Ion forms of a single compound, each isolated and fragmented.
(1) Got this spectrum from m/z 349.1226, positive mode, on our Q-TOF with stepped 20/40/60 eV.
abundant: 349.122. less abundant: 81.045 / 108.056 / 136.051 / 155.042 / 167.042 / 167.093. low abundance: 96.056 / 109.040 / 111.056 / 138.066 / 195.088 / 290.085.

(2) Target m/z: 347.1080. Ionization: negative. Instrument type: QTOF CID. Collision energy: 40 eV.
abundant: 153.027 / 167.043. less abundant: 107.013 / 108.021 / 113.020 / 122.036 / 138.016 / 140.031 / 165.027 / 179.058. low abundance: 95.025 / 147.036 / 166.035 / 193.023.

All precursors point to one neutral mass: 348.1153 from 349.1226 as [M+H]+; 348.1153 from 347.1080 as [M-H]-.
formula: C15H14F2N6O2
fragments: from the [M-H]- precursor, 179.058 C7H7N4O2-, 167.043 C8H5F2N2-, 153.027 C7H3F2N2-, 122.036 C5H4N3O-, 108.021 C4H2N3O-
smiles: CNC(=O)Cn1cc(NC(=O)Cn2cnc3cc(F)c(F)cc32)cn1
name: 2-{4-[2-(5,6-difluoro-1H-1,3-benzodiazol-1-yl)acetamido]-1H-pyrazol-1-yl}-N-methylacetamide
